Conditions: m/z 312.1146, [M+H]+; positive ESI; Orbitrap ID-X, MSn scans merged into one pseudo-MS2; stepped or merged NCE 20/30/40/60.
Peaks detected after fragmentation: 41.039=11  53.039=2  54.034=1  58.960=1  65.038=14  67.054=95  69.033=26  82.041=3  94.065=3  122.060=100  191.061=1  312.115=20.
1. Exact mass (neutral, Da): 311.1070
2. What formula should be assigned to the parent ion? C17H15FN3O2+
3. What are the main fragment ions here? 122.060 C7H8NO+, 94.065 C6H8N+, 41.039 C3H5+
4. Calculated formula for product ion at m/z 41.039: C3H5+
5. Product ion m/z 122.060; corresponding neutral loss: C10H7FN2O
6. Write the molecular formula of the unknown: C17H14FN3O2
7. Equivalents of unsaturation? 12
8. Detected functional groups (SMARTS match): benzene ring; aryl fluoride
9. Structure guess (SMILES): O=c1ccc(-c2ccccc2F)nn1Cc1ncc(C2CC2)o1
